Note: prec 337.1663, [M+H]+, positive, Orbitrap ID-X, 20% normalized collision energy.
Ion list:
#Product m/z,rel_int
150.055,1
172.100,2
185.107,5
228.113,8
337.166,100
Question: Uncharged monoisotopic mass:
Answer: 336.1586
Question: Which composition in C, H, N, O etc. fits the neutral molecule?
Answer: C19H20N4O2
Question: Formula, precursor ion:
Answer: C19H21N4O2+
Question: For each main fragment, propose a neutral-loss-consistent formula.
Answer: 228.113 C13H14N3O+; 185.107 C12H13N2+
Question: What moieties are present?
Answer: amide; benzene ring; pyrazole
Question: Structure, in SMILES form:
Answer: Cn1nccc1-c1ccc(CCNC(=O)c2cc(C3CC3)on2)cc1
